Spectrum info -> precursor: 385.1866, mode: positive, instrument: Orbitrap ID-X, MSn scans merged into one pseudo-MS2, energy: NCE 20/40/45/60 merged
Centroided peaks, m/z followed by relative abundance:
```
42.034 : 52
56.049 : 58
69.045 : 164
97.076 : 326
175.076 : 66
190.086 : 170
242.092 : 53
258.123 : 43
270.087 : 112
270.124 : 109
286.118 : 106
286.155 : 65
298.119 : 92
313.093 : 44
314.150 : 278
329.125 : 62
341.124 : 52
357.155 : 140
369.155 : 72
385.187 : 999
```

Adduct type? [M+H]+
Monoisotopic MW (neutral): 384.1798
Q: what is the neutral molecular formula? C20H24N4O4
Predicted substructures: methoxy, benzene ring, imidazole, pyrimidine
What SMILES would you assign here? CCn1c(=O)c2c(nc(C=Cc3ccc(OC)c(OC)c3)n2C)n(CC)c1=O
Q: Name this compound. Istradefylline
